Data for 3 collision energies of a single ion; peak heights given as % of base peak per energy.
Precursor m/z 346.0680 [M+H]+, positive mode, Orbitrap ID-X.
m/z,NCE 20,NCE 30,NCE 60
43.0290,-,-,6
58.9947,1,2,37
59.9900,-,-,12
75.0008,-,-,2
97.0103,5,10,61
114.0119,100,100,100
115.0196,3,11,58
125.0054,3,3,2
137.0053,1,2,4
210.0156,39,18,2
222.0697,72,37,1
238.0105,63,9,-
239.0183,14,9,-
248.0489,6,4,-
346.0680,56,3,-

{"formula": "C16H15N3O2S2", "smiles": "Cc1ccc(OCc2nnc(NC(=O)Cc3cccs3)s2)cc1"}
